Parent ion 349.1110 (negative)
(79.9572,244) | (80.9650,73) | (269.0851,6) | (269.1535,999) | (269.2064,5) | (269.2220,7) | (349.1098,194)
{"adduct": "[M-H]-", "candidate_formulas": "C12H23N4O4PS (+1.5 ppm), C18H22O5S (-1.5 ppm), C15H24Cl2F4 (-2.4 ppm); 49 CHNOPSFCl formulas within 5 ppm", "formula": "C18H22O5S", "fragments": "269.1535 C18H21O2-; 80.9650 HO3S-; 79.9572 O3S-", "diagnostic_ions": "79.9572 = SO3 radical anion", "class": "Lipids and lipid-like molecules > Steroids and steroid derivatives > Sulfated steroids", "np_class": "Terpenoids > Steroids", "smiles": "CC12CCC3c4ccc(OS(=O)(=O)O)cc4CCC3C1CCC2=O", "name": "Estrone sulfate", "instrument": "Orbitrap ID-X", "collision_energy": "45% (normalized)"}
